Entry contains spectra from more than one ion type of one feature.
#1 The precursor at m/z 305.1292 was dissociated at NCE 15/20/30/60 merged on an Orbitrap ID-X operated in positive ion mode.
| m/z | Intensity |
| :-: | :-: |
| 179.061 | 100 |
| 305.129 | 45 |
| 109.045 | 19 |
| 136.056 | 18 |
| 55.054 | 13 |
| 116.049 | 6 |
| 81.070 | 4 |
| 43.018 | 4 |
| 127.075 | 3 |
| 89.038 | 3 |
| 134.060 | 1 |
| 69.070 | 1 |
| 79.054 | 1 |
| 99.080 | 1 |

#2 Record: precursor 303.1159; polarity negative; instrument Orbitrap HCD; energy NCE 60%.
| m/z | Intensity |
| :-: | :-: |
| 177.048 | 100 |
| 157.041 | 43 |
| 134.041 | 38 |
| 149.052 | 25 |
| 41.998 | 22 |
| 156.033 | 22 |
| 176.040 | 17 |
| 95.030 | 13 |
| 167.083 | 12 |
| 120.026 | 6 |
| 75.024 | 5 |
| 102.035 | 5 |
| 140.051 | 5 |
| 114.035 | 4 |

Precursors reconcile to 304.1219 from 305.1292 as [M+H]+; 304.1232 from 303.1159 as [M-H]-.
Based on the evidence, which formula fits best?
C16H17FN2O3
Determine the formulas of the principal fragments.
from the [M-H]- precursor, 177.048 C9H6FN2O-; 157.041 C9H5N2O-; 149.052 C8H6FN2-; 134.041 C8H5FN-; 41.998 CNO-
Structure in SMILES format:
CC1CC(C(=O)Nc2nc(-c3ccccc3F)co2)CCO1
